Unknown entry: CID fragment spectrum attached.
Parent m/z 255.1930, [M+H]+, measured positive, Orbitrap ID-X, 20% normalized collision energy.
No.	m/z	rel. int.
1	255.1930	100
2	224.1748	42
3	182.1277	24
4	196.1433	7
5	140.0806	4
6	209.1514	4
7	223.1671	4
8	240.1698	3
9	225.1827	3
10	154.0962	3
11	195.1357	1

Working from [M+H]+: M = 255.1930 - 1.0073 = 254.1857 Da.
Considering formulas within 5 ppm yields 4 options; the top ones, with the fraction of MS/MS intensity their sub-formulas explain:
C13H25F3O -0.1 ppm, 93%
C11H22N6O +0.8 ppm, 100%
C8H23FN6O2 -3.7 ppm, 0%
C16H24F2 +4.4 ppm, 0%
Fragment-based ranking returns C11H22N6O; error = +0.8 ppm, RDBE = 4.
Explaining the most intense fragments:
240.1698 C10H20N6O+, loss of a methyl radical (CH3)
224.1748 C10H20N6+, loss of CH3O
223.1671 C10H19N6+, loss of methanol (CH4O)
209.1514 C9H17N6+, loss of C2H6O
140.0806 C4H8N6+, loss of C7H15O
Pretty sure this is CCCNc1nc(NCCC)nc(N(C)OC)n1 - formula checks out as C11H22N6O.
